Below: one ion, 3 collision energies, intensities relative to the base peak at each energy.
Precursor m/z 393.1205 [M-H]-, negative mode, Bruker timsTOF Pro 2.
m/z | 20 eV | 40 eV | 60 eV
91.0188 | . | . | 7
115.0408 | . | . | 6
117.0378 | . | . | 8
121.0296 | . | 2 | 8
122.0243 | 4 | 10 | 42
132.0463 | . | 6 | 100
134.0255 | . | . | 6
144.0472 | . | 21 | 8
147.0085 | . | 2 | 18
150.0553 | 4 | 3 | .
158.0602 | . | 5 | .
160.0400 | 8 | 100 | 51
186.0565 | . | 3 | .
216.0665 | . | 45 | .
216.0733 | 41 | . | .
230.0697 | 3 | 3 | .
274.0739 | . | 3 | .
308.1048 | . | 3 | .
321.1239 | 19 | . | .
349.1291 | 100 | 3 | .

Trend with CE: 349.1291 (C19H17N4O3-) dominant early, 132.0463 (C8H6NO-) dominant late.
Fragment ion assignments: 349.1291 C19H17N4O3-; 160.0400 C9H6NO2-; 144.0472 C9H6NO-; 132.0463 C8H6NO-. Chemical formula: C20H18N4O5. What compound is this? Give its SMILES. Cc1c(C(=O)NC(C(=O)O)c2ccccc2)nnn1-c1ccc2c(c1)OCCO2.
